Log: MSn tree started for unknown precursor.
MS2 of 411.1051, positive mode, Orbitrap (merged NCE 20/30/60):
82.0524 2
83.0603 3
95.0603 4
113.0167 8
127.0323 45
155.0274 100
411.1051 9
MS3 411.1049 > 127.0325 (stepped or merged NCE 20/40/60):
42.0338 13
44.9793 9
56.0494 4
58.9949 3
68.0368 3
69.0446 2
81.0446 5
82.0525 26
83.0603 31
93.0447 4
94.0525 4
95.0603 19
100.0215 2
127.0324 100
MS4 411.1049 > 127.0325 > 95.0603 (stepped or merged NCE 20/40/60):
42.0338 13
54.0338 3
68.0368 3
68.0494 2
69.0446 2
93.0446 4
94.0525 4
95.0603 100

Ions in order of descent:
C21H20ClN4OS+ -(C16H13ClN2O)-> C5H7N2S+ -(S)-> C5H7N2+
Q: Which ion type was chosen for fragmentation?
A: [M+H]+
Q: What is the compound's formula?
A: C21H19ClN4OS
Q: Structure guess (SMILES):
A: Cn1ccnc1SCC(=O)N1N=C(c2ccccc2)CC1c1ccc(Cl)cc1
Q: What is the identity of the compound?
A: 2-[5-(4-chlorophenyl)-3-phenyl-4,5-dihydro-1H-pyrazol-1-yl]-2-oxoethyl 1-methyl-1H-imidazol-2-yl sulfide
